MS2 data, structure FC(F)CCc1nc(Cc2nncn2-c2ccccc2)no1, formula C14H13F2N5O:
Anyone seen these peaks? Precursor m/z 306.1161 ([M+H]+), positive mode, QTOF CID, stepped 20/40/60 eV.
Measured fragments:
77.040 ... 11; 104.050 ... 6; 129.046 ... 5; 131.061 ... 7; 146.072 ... 22; 156.056 ... 12; 158.072 ... 9; 173.083 ... 14; 183.067 ... 19; 200.094 ... 7; 288.106 ... 6; 306.118 ... 100
CCS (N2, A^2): 168.5
